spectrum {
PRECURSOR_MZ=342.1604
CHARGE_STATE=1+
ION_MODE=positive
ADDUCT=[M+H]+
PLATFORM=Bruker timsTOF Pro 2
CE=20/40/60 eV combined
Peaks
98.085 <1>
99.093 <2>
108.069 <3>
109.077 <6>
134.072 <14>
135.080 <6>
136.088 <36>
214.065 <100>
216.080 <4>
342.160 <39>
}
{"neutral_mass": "341.1522", "candidate_formulas": "C14H23N5O3S (+2.8 ppm), C12H25F2N5S2 (+3.5 ppm), C10H23N5O8 (-4.5 ppm), C17H19F4N3 (+4.7 ppm), C11H21F2N5O5 (+6.0 ppm); 45 CHNOPSFCl formulas within 10 ppm", "formula": "C14H23N5O3S", "precursor_ion": "C14H24N5O3S+", "smiles": "CN1CCN(C(=O)C2c3cnn(C)c3CCN2S(C)(=O)=O)CC1"}
